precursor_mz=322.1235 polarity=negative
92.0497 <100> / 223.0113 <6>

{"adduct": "[M-H]-", "formula": "C15H21N3O3S", "fragments": "92.0497 C6H6N-", "rdbe": "7", "groups": "sulfone, urea, pyridine", "smiles": "CC1(NC(=O)Nc2ccc(C3CCC3)cn2)CCS(=O)(=O)C1", "instrument": "Bruker timsTOF Pro 2", "collision_energy": "40 eV", "ccs": "207.0"}
